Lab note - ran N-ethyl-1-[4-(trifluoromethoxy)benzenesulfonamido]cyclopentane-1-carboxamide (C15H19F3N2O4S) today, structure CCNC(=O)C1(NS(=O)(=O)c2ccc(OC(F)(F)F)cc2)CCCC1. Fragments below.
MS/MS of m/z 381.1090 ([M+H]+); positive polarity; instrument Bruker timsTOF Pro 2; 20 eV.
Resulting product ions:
{72.0447, 7} = C3H6NO+
{84.0810, 44} = C5H10N+
{140.1077, 100} = C8H14NO+
{208.9881, 2} = C7H4F3O2S+
{224.9829, 4} = C7H4F3O3S+
{242.0092, 11} = C7H7F3NO3S+
{308.0564, 80} = C12H13F3NO3S+
{310.0541, 6}
{335.1034, 9} = C14H18F3N2O2S+
{381.1091, 45} = C15H20F3N2O4S+
CCS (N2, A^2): 181.4
